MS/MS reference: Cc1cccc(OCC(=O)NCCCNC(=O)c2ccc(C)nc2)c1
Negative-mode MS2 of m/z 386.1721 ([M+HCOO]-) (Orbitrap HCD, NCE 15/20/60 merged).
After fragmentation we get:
DOMINANT, >30%: m/z 340.166
INTERMEDIATE, 5-30%: m/z 41.998	44.998	92.050	106.066	107.050	132.081	282.161
MINOR, <5%: m/z 136.040	150.055
